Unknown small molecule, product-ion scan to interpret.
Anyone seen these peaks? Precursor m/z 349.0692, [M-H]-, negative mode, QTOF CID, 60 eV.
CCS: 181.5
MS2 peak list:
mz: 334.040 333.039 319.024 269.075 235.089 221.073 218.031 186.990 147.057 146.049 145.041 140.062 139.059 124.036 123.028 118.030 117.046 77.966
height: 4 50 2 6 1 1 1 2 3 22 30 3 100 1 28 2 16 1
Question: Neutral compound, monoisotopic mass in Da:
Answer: 350.0759
Question: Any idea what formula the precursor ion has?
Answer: C16H17N2O3S2-
Question: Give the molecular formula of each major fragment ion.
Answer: 333.039 C15H13N2O3S2-; 146.049 C8H6N2O-; 145.041 C8H5N2O-; 139.059 C8H11S-; 123.028 C7H7S-; 117.046 C7H5N2-
Question: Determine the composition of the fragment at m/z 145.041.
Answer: C8H5N2O-
Question: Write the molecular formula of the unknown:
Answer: C16H18N2O3S2
Question: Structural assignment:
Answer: N1Cc2cccc(NS(=O)(=O)c3ccc(C(C)(C)C)s3)c2C1=O
